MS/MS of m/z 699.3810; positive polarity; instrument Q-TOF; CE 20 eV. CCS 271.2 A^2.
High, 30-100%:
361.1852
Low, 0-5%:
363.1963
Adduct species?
[2M+Na]+
Which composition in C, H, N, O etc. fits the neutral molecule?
C16H26N4O4
